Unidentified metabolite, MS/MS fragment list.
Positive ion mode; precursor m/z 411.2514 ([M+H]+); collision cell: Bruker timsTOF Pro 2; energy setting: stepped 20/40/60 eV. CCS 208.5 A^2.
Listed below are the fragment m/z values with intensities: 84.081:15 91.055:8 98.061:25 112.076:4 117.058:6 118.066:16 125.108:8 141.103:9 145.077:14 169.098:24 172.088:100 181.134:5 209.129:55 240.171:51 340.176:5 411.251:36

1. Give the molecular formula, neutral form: C22H30N6O2
2. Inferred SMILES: C1CCCN1C(=O)N1CCCC(C(=O)N(C)C(C)c2ccc(-n3cncn3)cc2)C1
